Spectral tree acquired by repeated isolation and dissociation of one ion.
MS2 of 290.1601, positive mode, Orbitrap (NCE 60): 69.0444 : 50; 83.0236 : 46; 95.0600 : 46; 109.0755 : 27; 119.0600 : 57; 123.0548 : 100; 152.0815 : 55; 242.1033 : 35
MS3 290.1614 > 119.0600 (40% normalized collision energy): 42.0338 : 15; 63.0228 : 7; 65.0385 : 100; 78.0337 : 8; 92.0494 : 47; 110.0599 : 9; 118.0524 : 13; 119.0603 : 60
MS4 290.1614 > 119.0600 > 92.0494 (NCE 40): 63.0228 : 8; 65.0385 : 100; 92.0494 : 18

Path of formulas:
C14H20N5O2+ -(C7H13N3O2)-> C7H7N2+ -(CHN)-> C6H6N+
ADDUCT	[M+H]+
FORMULA	C14H19N5O2
SMILES	N1(c2nc(C)cc(OC)n2)CC(OC)(c2ccnn2C)C1
